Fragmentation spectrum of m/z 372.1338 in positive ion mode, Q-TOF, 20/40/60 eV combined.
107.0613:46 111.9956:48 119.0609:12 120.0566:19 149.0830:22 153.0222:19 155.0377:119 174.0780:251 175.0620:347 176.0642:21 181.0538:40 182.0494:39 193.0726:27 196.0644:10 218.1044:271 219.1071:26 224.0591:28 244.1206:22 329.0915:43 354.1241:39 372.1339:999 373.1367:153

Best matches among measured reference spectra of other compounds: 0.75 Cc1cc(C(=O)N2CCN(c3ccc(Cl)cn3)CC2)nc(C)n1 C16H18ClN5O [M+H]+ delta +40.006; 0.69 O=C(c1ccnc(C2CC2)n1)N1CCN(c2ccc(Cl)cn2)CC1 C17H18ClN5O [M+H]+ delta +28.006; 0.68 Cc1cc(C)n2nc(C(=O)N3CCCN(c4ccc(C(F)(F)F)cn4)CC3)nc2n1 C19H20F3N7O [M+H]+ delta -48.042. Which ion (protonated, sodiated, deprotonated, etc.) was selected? [M+H]+. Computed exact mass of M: 371.1261. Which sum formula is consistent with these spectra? C17H18ClN7O. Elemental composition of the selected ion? C17H19ClN7O+. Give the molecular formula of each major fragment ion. 218.1044 C10H12N5O+; 175.0620 C8H7N4O+; 174.0780 C8H8N5+; 155.0377 C7H8ClN2+; 111.9956 C5H3ClN+. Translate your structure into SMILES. Cc1cc(C)n2nc(C(=O)N3CCN(c4ccc(Cl)cn4)CC3)nc2n1. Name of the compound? 1-(5-chloropyridin-2-yl)-4-{5,7-dimethyl-[1,2,4]triazolo[1,5-a]pyrimidine-2-carbonyl}piperazine.
